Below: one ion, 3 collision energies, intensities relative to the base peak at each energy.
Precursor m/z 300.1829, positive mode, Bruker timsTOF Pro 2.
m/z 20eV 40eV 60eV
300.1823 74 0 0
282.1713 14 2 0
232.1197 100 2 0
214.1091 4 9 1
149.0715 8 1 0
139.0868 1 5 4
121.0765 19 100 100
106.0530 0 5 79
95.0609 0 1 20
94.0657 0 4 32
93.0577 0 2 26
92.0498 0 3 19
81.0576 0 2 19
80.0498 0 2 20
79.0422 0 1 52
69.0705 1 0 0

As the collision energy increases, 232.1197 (C11H14N5O+) gives way to 121.0765 (C7H9N2+) as the dominant ion.
Adduct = [M+H]+
Fragments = 282.1713 C16H20N5+; 232.1197 C11H14N5O+; 121.0765 C7H9N2+; 106.0530 C6H6N2+; 95.0609 C5H7N2+; 93.0577 C6H7N+; 92.0498 C6H6N+; 80.0498 C5H6N+
Formula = C16H21N5O
Smiles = CC(C1CC1)n1nccc1NC(=O)c1cc(N(C)C)ccn1
